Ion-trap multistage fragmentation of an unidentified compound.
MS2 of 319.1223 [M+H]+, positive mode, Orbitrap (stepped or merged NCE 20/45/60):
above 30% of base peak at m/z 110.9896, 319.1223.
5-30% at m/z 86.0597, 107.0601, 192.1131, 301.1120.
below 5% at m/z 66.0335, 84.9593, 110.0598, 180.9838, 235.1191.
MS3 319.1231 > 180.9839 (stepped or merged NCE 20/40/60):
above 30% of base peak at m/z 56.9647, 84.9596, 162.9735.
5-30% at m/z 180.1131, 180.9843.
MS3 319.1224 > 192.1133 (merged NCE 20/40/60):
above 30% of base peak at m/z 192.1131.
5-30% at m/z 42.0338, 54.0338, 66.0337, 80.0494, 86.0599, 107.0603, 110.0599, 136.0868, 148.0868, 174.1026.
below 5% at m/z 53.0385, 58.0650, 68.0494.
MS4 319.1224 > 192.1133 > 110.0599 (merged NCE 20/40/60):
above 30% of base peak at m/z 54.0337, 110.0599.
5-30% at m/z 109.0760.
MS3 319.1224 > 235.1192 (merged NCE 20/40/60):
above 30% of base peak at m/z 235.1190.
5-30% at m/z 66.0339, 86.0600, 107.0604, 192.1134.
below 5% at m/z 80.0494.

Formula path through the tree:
C15H19N4O2S+ -(C5H5NOS)-> C10H14N3O+
C15H19N4O2S+ -(C4H4S)-> C11H15N4O2+
- Deduce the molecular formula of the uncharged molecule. C15H18N4O2S
- Enter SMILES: c1(C(=O)NCc2nc(C)cc(N3CCOCC3)n2)cccs1
